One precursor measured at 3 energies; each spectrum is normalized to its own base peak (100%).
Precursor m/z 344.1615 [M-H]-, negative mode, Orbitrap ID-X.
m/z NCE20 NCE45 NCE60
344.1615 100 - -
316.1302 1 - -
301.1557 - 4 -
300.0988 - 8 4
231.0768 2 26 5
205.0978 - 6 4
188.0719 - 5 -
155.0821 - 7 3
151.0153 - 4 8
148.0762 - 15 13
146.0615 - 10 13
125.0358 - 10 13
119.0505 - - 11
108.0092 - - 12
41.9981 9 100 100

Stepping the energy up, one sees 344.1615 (C18H22N3O4-) lose its lead to 41.9981 (CNO-).
1. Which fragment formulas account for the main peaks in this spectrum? 231.0768 C12H11N2O3-, 148.0762 C9H10NO-, 146.0615 C9H8NO-, 125.0358 C5H5N2O2-, 119.0505 C8H7O-, 108.0092 C5H2NO2-, 41.9981 CNO-
2. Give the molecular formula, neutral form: C18H23N3O4
3. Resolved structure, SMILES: CCC1(CC)NC(=O)N(CC(=O)N2CCc3ccc(O)cc3C2)C1=O
